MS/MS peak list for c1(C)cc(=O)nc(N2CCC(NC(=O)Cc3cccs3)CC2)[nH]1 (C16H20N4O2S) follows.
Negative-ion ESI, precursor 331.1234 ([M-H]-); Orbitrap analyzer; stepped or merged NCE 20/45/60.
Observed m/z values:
331.122 | 1.00
207.124 | 0.46
233.103 | 0.37
190.098 | 0.25
41.998 | 0.22
97.011 | 0.20
96.003 | 0.09
124.051 | 0.06
107.061 | 0.05
136.051 | 0.04
